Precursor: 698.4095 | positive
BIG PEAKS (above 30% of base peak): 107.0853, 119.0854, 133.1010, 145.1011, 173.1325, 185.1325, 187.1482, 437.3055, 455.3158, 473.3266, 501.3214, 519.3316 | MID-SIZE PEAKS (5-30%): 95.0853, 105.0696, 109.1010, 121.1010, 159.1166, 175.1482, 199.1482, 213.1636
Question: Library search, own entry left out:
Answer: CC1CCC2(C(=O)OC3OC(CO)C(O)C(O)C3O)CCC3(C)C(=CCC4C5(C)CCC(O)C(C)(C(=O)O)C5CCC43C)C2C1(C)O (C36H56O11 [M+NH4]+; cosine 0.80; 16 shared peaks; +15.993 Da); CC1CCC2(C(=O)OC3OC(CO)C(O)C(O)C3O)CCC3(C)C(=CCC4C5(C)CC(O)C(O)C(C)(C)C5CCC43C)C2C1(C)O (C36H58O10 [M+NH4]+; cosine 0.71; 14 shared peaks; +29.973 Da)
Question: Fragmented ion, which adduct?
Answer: [M+NH4]+
Question: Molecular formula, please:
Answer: C36H56O12
Question: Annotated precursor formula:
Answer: C36H60NO12+
Question: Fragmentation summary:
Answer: 501.3214 C30H45O6+, 473.3266 C29H45O5+, 455.3158 C29H43O4+, 437.3055 C29H41O3+, 119.0854 C9H11+
Question: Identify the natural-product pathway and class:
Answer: Terpenoids > Triterpenoids
Question: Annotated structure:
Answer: CC12CC(O)C(O)C(C)(C(=O)O)C1CCC1(C)C2CC=C2C3C(C(=O)OC4OC(CO)C(O)C(O)C4O)(CCC(C)C3(C)O)CCC21C
Question: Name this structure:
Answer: Suavissimoside R1
Question: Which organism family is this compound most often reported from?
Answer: Rosaceae
Question: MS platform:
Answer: Orbitrap ID-X
Question: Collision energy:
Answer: merged NCE 15/20/60
